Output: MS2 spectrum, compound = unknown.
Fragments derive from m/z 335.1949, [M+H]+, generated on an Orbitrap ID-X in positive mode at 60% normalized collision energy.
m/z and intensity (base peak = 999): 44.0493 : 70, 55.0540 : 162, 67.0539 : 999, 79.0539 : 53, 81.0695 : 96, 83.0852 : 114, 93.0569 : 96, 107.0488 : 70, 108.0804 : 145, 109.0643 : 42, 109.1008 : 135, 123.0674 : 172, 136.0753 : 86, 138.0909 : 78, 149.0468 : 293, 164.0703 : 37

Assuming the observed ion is [M+H]+, M is 335.1949 - 1.0073 = 334.1876 Da.
Accurate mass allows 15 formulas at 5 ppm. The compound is C18H26N2O4 (-4.9 ppm, 7 rings plus double bonds).
Fragment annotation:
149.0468 C8H7NO2+, loss of C10H20NO2
123.0674 C7H9NO+, loss of C11H18NO3
108.0804 C7H10N+, loss of C11H17NO4
67.0539 C5H7+, loss of C13H20N2O4
55.0540 C4H7+, loss of C14H20N2O4
Likely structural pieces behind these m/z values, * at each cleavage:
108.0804 *Nc1cc(C)ccc1*
67.0539 *CCCCC*
The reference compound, COc1ccc(C)cc1NC(=O)C(=O)NCC(O)C1CCCCC1, has the formula C18H26N2O4.
